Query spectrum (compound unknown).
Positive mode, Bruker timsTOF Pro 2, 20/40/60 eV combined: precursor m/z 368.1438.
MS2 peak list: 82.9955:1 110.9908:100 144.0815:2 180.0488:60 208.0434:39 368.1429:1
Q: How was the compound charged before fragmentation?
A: [M+H]+
Q: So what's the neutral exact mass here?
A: 367.1354
Q: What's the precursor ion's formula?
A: C20H22N3O2S+
Q: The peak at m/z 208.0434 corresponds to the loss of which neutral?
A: C10H12N2
Q: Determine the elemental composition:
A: C20H21N3O2S
Q: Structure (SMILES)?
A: O=C(NCCc1c[nH]c2ccccc12)C1CCCN1C(=O)c1cccs1
